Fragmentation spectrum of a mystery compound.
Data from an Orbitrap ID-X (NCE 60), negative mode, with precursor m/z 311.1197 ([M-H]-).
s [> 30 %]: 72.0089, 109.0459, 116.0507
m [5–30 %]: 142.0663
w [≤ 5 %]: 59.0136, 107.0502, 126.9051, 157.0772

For [M-H]- the neutral molecule weighs 311.1197 + 1.0073 = 312.1270.
Within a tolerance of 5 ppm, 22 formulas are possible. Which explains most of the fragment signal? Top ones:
C8H15F3N8O2 -0.1 ppm, 79%
C10H21FN4O4S +0.7 ppm, 73%
C18H17FN2O2 -1.4 ppm, 99%
C9H19F2N6O2P -1.7 ppm, 79%
Selected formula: C18H17FN2O2 (error -1.4 ppm, RDBE 11).
Explained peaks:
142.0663 C10H8N-, loss of C8H8FNO2
116.0507 C8H6N-, loss of C10H10FNO2
109.0459 C7H6F-, loss of C11H10N2O2
72.0089 C2H2NO2-, loss of C16H14FN
Spectrum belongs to N-(2-fluorobenzyl)tryptophan (C18H17FN2O2); structure given as O=C(O)C(Cc1c[nH]c2ccccc12)NCc1ccccc1F.
